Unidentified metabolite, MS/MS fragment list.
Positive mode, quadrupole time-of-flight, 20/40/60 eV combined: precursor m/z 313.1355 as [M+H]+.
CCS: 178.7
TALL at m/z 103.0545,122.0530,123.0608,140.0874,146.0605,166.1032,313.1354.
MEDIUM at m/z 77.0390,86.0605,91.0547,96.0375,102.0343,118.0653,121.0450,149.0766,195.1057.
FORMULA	C18H17FN2O2
GROUPS	amide; nitrile; benzene ring; aryl fluoride
SMILES	CC(Oc1ccc(C#N)cc1)C(=O)NCCc1cccc(F)c1
